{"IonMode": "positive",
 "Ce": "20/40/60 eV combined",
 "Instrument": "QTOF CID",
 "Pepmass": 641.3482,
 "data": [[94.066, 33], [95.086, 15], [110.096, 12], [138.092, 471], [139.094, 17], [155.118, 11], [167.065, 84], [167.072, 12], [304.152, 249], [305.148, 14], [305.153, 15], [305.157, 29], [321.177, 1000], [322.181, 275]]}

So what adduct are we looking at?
[2M+H]+
MolecularFormula:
C18H22F2N2O
Can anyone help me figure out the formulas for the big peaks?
167.065 C10H9F2+, 138.092 C8H12NO+
Structure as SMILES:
O=C1CCC(NC2CC(c3cc(F)cc(F)c3)C2)C2(CCC2)N1
